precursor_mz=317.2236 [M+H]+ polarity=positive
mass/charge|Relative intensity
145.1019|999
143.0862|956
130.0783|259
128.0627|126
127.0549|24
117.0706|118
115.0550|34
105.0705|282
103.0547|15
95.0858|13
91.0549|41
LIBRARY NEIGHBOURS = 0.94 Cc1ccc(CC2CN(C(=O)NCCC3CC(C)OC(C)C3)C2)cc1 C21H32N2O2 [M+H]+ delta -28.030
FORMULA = C19H28N2O2
DIAGNOSTIC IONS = 91.0549 = benzyl/tropylium
NAME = N-[(2,5-dimethyloxolan-3-yl)methyl]-3-[(4-methylphenyl)methyl]azetidine-1-carboxamide
SMILES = Cc1ccc(CC2CN(C(=O)NCC3CC(C)OC3C)C2)cc1
INSTRUMENT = Bruker timsTOF Pro 2
COLLISION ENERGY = 40 eV
